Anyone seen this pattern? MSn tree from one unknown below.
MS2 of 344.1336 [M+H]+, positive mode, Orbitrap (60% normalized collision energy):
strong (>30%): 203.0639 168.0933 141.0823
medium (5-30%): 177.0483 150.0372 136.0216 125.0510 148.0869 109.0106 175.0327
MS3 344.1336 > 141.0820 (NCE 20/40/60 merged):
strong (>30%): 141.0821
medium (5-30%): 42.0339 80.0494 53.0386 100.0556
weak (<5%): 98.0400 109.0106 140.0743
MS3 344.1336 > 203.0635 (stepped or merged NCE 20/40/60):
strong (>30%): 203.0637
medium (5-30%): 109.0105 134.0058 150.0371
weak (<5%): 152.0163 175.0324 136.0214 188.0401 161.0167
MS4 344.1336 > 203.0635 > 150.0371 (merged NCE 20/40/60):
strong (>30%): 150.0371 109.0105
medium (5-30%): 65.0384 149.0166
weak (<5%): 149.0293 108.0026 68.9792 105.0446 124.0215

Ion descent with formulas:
C17H19FN5S+ -(C6H8FN3)-> C11H11N2S+ -(C3H3N)-> C8H8NS+
{"formula": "C17H18FN5S", "smiles": "Cc1nc(C)c(F)c(N2CCN(c3nc4ccccc4s3)CC2)n1"}
